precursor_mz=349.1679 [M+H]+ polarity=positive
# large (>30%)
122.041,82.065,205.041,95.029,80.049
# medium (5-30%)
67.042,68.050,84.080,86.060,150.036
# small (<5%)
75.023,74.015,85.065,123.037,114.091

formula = C17H21FN4O3
precursor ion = C17H22FN4O3+
fragments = 205.041 C10H6FN2O2+; 95.029 C6H4F+; 82.065 C5H8N+; 80.049 C5H6N+; 67.042 C4H5N+
rdbe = 9
smiles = CON1CCC(N(C)C(=O)c2nn(-c3ccc(F)cc3)cc2O)CC1
instrument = Bruker timsTOF Pro 2
collision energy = 60 eV
ccs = 184.1
